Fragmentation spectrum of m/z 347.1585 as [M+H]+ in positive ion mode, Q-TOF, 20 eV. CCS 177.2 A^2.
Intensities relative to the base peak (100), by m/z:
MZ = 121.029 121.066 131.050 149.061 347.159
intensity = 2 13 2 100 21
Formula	C16H21F3N2O3
Name	3-[4-(2-ethoxybenzoyl)piperazin-1-yl]-1,1,1-trifluoropropan-2-ol
Smiles	CCOc1ccccc1C(=O)N1CCN(CC(O)C(F)(F)F)CC1
